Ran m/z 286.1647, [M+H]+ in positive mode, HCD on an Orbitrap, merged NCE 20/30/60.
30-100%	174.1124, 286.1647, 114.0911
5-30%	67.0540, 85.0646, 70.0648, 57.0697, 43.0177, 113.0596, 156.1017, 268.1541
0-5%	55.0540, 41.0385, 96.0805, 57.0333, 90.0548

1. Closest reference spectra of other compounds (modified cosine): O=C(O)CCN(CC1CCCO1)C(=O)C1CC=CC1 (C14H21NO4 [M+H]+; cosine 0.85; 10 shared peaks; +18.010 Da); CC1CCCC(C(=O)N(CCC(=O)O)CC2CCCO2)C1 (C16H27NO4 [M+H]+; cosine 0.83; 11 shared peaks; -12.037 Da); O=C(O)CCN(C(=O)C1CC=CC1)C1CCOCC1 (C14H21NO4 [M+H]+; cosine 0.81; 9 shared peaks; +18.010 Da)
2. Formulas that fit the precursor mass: C14H23NO5 (-0.7 ppm), C8H24N5O4P (+2.9 ppm), C15H27NS2 (-3.7 ppm); 8 CHNOPSFCl formulas within 5 ppm
3. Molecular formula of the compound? C14H23NO5
4. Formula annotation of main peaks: 174.1124 C8H16NO3+, 114.0911 C6H12NO+, 113.0596 C6H9O2+, 85.0646 C5H9O+, 70.0648 C4H8N+, 67.0540 C5H7+, 57.0697 C4H9+, 43.0177 C2H3O+
5. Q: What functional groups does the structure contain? carboxylic acid, amide
6. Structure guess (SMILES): O=C(O)CCN(CC1CCCO1)C(=O)C1CCCOC1
7. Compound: 3-[1-(oxan-3-yl)-N-[(oxolan-2-yl)methyl]formamido]propanoic acid
